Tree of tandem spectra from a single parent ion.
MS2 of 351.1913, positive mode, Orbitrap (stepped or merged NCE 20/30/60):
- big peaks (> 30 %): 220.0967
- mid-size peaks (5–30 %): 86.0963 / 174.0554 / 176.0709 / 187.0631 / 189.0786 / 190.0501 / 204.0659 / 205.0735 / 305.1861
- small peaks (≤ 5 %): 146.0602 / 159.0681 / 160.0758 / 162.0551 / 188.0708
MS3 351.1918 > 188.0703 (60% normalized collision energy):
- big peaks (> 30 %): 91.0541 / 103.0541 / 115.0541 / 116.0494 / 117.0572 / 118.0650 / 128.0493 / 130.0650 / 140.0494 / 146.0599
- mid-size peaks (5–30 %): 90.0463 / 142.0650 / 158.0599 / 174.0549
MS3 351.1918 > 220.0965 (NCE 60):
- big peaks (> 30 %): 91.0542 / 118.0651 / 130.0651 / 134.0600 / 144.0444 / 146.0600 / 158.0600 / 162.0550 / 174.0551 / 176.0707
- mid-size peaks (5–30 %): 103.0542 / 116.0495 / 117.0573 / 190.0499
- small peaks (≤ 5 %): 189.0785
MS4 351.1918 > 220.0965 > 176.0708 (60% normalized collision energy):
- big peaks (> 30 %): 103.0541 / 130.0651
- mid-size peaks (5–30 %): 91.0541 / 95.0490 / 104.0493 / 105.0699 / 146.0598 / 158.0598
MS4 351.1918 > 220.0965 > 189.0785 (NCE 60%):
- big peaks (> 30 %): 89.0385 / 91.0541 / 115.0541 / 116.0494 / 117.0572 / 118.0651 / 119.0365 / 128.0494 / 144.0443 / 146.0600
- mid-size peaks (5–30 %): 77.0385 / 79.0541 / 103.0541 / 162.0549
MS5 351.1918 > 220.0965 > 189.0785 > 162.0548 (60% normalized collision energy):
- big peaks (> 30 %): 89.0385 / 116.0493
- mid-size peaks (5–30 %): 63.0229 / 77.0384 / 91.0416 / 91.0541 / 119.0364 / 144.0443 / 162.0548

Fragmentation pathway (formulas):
C18H27N2O5+ -(C7H17NO3)-> C11H10NO2+
C18H27N2O5+ -(C6H13NO2)-> C12H14NO3+ -(C2H4O)-> C10H10NO2+
C18H27N2O5+ -(C6H13NO2)-> C12H14NO3+ -(CH3O)-> C11H11NO2+ -(C2H3)-> C9H8NO2+
Q: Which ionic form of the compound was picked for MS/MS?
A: [M+H]+
Q: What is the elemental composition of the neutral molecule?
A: C18H26N2O5
Q: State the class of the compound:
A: Organic acids and derivatives > Carboxylic acids and derivatives
Q: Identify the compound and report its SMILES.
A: COc1cc2c(cc1OC)CN(C(=O)NC(CC(C)C)C(=O)O)CC2
